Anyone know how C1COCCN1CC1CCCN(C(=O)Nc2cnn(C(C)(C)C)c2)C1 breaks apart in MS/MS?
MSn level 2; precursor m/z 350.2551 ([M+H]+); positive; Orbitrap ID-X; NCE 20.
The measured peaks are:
110.0349 [4]; 166.0976 [17]; 185.1650 [25]; 211.1445 [5]; 263.1867 [2]; 294.1928 [3]; 350.2552 [100]
